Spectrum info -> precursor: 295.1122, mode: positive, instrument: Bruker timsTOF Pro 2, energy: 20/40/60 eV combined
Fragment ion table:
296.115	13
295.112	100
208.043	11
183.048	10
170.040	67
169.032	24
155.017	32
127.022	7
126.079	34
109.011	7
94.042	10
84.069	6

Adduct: [M+H]+
Fragments: 170.040 C8H10O2S+, 155.017 C7H7O2S+, 126.079 C6H10N2O+
Formula: C14H18N2O3S
Rdbe: 7
Smiles: CC(C)c1nnc(CSc2ccc(OC)c(OC)c2)o1
